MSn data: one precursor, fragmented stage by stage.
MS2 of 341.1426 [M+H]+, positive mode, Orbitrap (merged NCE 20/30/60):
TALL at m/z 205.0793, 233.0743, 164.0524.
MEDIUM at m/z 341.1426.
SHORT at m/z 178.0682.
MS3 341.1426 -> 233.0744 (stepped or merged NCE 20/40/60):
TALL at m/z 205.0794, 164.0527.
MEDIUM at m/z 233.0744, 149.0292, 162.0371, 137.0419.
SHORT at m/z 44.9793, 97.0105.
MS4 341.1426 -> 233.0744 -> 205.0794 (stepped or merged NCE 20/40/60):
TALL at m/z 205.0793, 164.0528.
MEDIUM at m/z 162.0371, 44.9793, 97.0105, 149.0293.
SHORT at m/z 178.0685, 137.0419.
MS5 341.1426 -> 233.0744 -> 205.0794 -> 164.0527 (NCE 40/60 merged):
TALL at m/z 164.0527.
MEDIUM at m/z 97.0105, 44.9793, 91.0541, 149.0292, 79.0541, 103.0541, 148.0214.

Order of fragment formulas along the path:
C18H21N4OS+ -(C6H8N2)-> C12H13N2OS+ -(CO)-> C11H13N2S+ -(C2H3N)-> C9H10NS+
Formula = C18H20N4OS
Smiles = c1ccncc1CNC(=O)CN(C)c1nc2c(C)ccc(C)c2s1
